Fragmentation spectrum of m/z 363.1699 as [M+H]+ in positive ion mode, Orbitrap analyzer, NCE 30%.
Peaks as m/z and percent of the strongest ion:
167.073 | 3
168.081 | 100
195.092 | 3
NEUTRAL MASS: 362.1630
PRECURSOR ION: C22H23N2O3+
FRAGMENTS: 168.081 C12H10N+
FORMULA: C22H22N2O3
RDBE: 13
GROUPS: methoxy; aniline nitrogen; benzene ring
NAME: 3,4,5-trimethoxybenzaldehyde diphenylhydrazone
SMILES: COc1cc(C=NN(c2ccccc2)c2ccccc2)cc(OC)c1OC
